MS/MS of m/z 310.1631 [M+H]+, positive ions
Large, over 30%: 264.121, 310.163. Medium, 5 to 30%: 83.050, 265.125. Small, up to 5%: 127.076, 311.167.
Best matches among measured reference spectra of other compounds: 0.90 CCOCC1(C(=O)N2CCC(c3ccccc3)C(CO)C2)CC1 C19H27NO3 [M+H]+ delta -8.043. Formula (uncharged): C14H22F3NO3. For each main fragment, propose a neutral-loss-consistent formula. 264.121 C12H17F3NO2+, 127.076 C7H11O2+, 83.050 C5H7O+. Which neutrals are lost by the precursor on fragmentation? C2H6O (ethanol) to 264.121. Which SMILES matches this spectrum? FC(F)(F)C1(O)CCCN(C(=O)C2(COCC)CC2)CC1. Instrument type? Bruker timsTOF Pro 2. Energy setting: 20 eV. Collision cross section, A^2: 164.1.
